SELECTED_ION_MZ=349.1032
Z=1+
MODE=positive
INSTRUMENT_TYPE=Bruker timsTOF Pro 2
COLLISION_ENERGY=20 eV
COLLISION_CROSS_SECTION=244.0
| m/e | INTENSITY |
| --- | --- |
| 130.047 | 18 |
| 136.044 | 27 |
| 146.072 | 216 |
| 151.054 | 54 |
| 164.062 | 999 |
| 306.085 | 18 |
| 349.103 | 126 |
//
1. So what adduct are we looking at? [M+H]+
2. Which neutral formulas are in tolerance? C15H11F3N6O (+3.7 ppm), C25H16S (-3.9 ppm), C10H18ClN8O2P (-5.6 ppm), C12H15F3N6OS (-6.0 ppm), C15H25O3PS2 (-6.8 ppm); 107 CHNOPSFCl formulas within 10 ppm
3. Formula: C15H11F3N6O
4. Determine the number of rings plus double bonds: 12
5. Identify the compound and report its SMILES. O=C(CNc1cc(-n2cnnn2)ccc1F)Nc1cc(F)ccc1F
6. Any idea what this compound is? N-(2,5-difluorophenyl)-2-{[2-fluoro-5-(1H-1,2,3,4-tetrazol-1-yl)phenyl]amino}acetamide
